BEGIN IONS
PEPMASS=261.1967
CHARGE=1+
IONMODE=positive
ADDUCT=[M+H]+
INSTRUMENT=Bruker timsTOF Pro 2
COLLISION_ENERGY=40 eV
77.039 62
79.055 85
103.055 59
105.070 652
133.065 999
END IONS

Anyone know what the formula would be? C16H24N2O
Structure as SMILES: CNCC1CCCN(C(=O)c2ccc(C)cc2C)C1
So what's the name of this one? {[1-(2,4-dimethylbenzoyl)piperidin-3-yl]methyl}(methyl)amine
